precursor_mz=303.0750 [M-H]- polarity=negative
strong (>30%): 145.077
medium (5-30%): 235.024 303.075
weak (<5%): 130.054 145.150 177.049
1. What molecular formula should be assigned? C14H16N4S2
2. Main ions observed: 235.024 C10H9N3S2-
3. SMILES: CCc1ccc(Nc2nnc(SCCCC#N)s2)cc1
4. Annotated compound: 4-({5-[(4-ethylphenyl)amino]-1,3,4-thiadiazol-2-yl}sulfanyl)butanenitrile
5. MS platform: Bruker timsTOF Pro 2
6. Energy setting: 20 eV
7. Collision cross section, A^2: 178.0
